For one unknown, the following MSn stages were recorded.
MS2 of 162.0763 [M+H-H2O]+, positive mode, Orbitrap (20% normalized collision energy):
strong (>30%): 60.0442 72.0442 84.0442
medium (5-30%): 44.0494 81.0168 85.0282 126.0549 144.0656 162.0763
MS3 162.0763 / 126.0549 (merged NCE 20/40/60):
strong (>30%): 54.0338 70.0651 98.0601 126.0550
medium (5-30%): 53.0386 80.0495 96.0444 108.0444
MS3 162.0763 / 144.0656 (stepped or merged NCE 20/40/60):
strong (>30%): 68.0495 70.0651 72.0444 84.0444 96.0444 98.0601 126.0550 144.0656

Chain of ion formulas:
C6H12NO4+, minus H4O2 gives C6H8NO2+
C6H12NO4+, minus H2O gives C6H10NO3+
formula	C6H13NO5
name	2-Amino-2-Deoxy-D-Glucopyranose
smiles	NC1C(O)OC(CO)C(O)C1O
